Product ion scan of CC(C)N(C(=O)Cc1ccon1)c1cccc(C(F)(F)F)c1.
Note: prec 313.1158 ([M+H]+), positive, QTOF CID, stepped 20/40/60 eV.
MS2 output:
moz = [82.029,93.058,110.024,142.047,145.027,162.053,198.053,204.100,251.063,253.060,271.070,313.117]
int = [659,57,694,70,62,591,26,257,30,209,1000,362]
ann = ["C4H4NO+","","C5H4NO2+","","C7H4F3+","C7H7F3N+","C10H7F3N+","C10H13F3N+","C12H9F2N2O2+","C12H8F3N2O+","C12H10F3N2O2+","C15H16F3N2O2+"]
